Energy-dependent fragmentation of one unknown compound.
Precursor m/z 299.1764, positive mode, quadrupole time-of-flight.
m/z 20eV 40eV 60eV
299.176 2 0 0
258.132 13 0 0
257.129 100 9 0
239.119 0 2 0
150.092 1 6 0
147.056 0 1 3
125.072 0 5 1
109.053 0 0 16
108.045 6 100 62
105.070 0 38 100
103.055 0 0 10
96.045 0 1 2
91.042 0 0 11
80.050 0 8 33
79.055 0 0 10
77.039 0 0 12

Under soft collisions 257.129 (C15H17N2O2+) leads; under hard collisions 105.070 (C8H9+) leads.
ADDUCT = [M+H]+
FORMULA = C18H22N2O2
SMILES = Cc1ccc(CC(=O)NCc2ccc(OC(C)C)nc2)cc1
